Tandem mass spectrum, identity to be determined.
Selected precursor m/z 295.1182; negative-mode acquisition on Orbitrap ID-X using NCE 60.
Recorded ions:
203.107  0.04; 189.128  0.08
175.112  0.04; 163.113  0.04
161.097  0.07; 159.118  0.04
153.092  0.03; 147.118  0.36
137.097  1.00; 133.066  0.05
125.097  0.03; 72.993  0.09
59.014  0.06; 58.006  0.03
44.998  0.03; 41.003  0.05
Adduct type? [M-H]-. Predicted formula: C15H20O6. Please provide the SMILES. OC1(CO)C(=O)OCC2C(C(=O)O)=CC3CC(C)(C)CC321.
